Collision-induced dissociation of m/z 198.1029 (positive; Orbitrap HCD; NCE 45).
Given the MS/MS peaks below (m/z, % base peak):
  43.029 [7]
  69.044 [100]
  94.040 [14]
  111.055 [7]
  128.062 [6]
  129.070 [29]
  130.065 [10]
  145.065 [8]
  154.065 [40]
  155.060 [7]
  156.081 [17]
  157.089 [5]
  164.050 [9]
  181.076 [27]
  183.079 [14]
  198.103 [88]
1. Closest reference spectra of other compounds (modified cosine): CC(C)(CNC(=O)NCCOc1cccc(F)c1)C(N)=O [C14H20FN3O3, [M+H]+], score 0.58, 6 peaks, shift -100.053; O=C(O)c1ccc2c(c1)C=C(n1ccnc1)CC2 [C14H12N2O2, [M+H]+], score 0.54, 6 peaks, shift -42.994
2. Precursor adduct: [M+H]+
3. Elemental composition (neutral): C12H11N3
4. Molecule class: Benzene and substituted derivatives / Styrenes
5. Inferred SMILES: Nc1nccc(C=Cc2ccccc2)n1
